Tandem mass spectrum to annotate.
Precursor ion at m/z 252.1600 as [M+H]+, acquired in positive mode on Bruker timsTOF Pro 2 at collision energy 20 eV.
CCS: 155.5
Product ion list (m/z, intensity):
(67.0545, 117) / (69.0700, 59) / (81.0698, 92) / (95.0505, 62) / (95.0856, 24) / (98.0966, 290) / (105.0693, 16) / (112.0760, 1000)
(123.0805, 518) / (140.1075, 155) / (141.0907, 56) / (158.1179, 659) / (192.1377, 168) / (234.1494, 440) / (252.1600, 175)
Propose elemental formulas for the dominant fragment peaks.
234.1494 C14H20NO2+, 192.1377 C12H18NO+, 158.1179 C8H16NO2+, 140.1075 C8H14NO+, 123.0805 C8H11O+, 112.0760 C6H10NO+, 98.0966 C6H12N+, 67.0545 C5H7+
Which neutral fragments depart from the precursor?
H2O (water) to 234.1494, C2H4O2 (acetic acid) to 192.1377
Best-fit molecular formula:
C14H21NO3
Unsaturation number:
5
Name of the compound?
2-[1-(cyclopent-3-ene-1-amido)cyclohexyl]acetic acid
Annotated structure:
N(C(=O)C1CC=CC1)C1(CC(=O)O)CCCCC1
